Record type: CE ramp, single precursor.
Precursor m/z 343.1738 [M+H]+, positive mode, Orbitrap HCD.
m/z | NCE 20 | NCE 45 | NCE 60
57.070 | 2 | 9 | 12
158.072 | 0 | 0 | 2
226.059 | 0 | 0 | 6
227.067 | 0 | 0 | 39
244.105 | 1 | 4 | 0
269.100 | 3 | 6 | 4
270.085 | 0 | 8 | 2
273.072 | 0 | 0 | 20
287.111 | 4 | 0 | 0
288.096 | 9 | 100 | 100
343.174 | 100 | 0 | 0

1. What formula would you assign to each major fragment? 57.070 C4H9+
2. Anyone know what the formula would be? C16H21F3N4O
3. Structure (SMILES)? CC(C)CNC(=O)c1cc2nc(C(C)(C)C)cc(C(F)(F)F)n2n1
